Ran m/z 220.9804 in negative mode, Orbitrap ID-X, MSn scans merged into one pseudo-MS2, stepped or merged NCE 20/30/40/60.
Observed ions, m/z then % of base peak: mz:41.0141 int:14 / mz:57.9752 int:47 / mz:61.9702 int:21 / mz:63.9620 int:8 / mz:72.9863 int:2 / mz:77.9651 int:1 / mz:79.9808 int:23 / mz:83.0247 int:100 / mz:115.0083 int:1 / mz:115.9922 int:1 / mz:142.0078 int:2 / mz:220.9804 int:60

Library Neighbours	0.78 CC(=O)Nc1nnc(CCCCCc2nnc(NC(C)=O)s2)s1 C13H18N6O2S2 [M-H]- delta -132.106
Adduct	[M-H]-
Formula	C4H6N4O3S2
Fragments	79.9808 H2NO2S-; 63.9620 O2S-; 61.9702 NOS-
Smiles	CC(=O)Nc1nnc(S(N)(=O)=O)s1
Name	acetazolamide
